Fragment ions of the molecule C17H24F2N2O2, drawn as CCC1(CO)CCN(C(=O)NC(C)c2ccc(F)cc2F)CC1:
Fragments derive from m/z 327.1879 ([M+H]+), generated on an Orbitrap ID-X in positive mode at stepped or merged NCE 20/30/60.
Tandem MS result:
44.049 = 33 "C2H6N+"
55.054 = 111 "C4H7+"
56.049 = 52 "C3H6N+"
70.065 = 41 "C4H8N+"
84.080 = 125 "C5H10N+"
91.054 = 90 "C7H7+"
121.044 = 117 "C8H6F+"
126.127 = 137 "C8H16N+"
129.044 = 36
141.051 = 196 "C8H7F2+"
144.138 = 999 "C8H18NO+"
170.117 = 106 "C9H16NO2+"
187.144 = 64 "C9H19N2O2+"
191.129 = 112
207.160 = 29
327.186 = 245 "C17H25F2N2O2+"
